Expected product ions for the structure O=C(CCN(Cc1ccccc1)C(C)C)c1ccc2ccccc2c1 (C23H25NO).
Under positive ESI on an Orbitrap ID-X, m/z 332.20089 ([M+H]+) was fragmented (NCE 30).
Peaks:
[91.05409,28] [C7H7+] / [162.12788,100] [C11H16N+]
